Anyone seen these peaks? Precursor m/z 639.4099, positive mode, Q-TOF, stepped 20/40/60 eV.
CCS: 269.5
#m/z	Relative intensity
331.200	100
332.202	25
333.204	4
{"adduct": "[2M+Na]+", "neutral_mass": "308.2100", "formula": "C17H28N2O3"}
